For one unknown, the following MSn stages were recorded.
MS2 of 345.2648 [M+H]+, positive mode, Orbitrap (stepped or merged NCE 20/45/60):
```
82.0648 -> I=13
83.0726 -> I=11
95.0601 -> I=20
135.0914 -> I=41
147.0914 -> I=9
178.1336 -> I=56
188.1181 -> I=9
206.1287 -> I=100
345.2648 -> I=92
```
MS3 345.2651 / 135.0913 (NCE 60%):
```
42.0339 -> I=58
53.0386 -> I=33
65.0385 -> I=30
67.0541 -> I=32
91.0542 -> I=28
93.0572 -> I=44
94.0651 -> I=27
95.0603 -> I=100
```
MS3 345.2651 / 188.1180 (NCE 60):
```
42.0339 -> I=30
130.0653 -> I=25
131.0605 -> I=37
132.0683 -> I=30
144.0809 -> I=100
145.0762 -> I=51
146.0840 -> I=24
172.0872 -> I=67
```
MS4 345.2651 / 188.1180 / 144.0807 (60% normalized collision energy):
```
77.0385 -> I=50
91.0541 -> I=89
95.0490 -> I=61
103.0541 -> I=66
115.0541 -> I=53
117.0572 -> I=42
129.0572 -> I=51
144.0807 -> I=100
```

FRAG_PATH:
C20H33N4O+, minus C12H22N2O gives C8H11N2+
C20H33N4O+, minus C9H19NO gives C11H14N3+, minus CH4N2 gives C10H10N+
Formula: C20H32N4O
2D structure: CN1CCC(C(=O)NCC2CCC3(CC2)CC3)C(c2ccnn2C)C1
